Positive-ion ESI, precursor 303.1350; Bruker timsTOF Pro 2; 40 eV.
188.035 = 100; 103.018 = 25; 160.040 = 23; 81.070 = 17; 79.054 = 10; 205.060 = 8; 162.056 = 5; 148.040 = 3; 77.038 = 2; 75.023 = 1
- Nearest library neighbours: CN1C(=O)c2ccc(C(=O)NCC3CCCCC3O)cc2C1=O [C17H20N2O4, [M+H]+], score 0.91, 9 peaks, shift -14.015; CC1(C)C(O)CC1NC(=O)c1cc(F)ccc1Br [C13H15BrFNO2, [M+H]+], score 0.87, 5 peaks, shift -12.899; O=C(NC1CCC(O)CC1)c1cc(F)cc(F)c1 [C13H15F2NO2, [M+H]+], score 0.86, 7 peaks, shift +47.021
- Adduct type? [M+H]+
- Molecular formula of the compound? C16H18N2O4
- What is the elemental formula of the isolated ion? C16H19N2O4+
- Which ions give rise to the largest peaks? 188.035 C10H6NO3+; 160.040 C9H6NO2+; 103.018 C7H3O+; 81.070 C6H9+; 79.054 C6H7+
- Double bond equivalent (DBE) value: 9
- Which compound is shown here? 2-methyl-1,3-dioxo-N-[2-(oxolan-2-yl)ethyl]-2,3-dihydro-1H-isoindole-5-carboxamide
- Give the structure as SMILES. CN1C(=O)c2ccc(C(=O)NCCC3CCCO3)cc2C1=O
